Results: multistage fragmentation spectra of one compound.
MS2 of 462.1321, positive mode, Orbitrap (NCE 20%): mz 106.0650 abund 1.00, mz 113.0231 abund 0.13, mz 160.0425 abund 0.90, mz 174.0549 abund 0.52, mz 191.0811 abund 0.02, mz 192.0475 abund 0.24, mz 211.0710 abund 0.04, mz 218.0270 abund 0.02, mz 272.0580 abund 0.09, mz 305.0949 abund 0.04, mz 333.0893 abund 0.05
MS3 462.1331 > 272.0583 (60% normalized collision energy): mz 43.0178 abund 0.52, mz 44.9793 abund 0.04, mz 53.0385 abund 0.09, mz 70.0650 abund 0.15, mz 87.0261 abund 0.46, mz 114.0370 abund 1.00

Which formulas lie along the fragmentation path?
C21H24N3O7S+ -(C10H10N2O2)-> C11H14NO5S+
{"adduct": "[M+H]+", "formula": "C21H23N3O7S", "smiles": "Cc1oc(=O)oc1COC(=O)C1N2C(=O)C(NC(=O)C(N)c3ccccc3)C2SC1(C)C", "name": "Lenampicillin"}
